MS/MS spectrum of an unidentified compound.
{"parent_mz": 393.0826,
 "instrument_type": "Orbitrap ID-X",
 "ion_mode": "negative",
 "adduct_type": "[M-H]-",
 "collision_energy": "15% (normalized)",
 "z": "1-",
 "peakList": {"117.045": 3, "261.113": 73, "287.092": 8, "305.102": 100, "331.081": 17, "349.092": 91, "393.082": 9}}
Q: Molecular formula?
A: C19H14N4O6
Q: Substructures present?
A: carboxylic acid, aniline nitrogen, benzene ring, pyrimidine
Q: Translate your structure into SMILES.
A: O=C(O)c1cc(Nc2ccccc2C(=O)O)nc(Nc2ccccc2C(=O)O)n1
